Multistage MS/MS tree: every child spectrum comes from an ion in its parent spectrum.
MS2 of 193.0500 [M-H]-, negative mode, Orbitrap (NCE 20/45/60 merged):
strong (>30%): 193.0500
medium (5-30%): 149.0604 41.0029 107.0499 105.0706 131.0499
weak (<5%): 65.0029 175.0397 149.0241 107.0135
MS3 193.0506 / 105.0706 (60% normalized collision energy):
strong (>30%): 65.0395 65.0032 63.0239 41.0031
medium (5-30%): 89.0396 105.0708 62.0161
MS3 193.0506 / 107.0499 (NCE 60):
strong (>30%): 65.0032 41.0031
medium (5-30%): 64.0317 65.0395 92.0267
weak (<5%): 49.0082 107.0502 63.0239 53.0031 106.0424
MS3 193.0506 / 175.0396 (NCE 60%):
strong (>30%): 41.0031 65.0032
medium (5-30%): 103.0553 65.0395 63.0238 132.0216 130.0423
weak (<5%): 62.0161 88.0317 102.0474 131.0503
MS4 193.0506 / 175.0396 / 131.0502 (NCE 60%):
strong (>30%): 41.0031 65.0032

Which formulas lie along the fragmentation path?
C10H9O4-, minus C2O4 gives C8H9-
C10H9O4-, minus C3H2O3 gives C7H7O-
C10H9O4-, minus H2O gives C10H7O3-, minus CO2 gives C9H7O-
{"formula": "C10H10O4", "np_class": "Shikimates and Phenylpropanoids; Coumarins", "smiles": "CC1Cc2cc(O)cc(O)c2C(=O)O1", "name": "6-Hydroxymellein", "reported_from": "Lachnum papyraceum, Aspergillus terreus"}
